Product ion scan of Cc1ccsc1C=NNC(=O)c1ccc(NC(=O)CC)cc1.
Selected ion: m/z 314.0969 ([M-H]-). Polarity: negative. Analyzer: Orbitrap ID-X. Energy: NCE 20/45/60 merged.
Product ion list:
MZ = 41.998; 92.050; 97.011; 117.046; 135.056; 147.069; 148.076; 161.035; 173.072; 191.082; 286.090; 314.096
intensity = 24; 20; 3; 16; 6; 6; 35; 2; 10; 8; 6; 100
label = CNO-; C6H6N-; C5H5S-; C7H5N2-; C7H7N2O-; C9H9NO-; C9H10NO-; C8H5N2O2-; C10H9N2O-; C10H11N2O2-; -; C16H16N3O2S-
